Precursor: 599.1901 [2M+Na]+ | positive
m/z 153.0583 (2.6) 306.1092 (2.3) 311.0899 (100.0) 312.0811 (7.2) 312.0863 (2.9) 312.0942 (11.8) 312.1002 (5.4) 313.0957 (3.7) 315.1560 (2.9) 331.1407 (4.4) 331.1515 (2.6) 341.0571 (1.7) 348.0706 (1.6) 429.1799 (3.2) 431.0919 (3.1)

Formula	C17H12N4O
Instrument	Bruker timsTOF Pro 2
Collision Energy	20/40/60 eV combined
